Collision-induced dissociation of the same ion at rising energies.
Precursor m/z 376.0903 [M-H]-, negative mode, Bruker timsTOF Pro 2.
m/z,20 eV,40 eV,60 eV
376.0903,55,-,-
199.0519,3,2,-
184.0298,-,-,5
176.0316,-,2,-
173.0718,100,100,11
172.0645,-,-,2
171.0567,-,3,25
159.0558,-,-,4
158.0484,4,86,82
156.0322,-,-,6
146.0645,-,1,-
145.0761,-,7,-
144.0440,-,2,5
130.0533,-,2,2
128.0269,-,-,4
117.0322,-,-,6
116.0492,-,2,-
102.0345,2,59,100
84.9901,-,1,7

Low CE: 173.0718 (C10H9N2O-) most intense. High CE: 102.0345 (C7H4N-) most intense.
1. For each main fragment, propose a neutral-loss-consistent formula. 173.0718 C10H9N2O-; 171.0567 C10H7N2O-; 158.0484 C9H6N2O-; 102.0345 C7H4N-
2. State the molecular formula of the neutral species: C18H14F3N3O3
3. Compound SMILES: Cn1nc(CC(=O)Nc2cccc(OC(F)(F)F)c2)c2ccccc2c1=O
